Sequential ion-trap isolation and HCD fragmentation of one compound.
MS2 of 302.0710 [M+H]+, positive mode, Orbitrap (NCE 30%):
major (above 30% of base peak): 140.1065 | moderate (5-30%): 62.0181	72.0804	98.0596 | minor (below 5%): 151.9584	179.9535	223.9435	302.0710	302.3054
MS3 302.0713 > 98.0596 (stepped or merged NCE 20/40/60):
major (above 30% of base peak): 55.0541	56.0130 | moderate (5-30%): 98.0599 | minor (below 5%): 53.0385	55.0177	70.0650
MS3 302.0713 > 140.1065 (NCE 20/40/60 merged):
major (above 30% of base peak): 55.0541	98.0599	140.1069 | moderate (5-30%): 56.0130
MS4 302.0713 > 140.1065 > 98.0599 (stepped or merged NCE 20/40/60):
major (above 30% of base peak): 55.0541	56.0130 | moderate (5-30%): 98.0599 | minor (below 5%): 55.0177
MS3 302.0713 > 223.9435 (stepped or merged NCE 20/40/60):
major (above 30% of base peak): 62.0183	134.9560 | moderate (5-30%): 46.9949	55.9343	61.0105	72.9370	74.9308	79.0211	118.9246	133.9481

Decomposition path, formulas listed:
C14H18Cl2NO2+ -(C9H10Cl2O)-> C5H8NO+
C14H18Cl2NO2+ -(C6H4Cl2O)-> C8H14NO+ -(C3H6)-> C5H8NO+
- Write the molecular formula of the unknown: C14H17Cl2NO2
- SMILES: O=C(CCCOc1ccc(Cl)cc1Cl)N1CCCC1
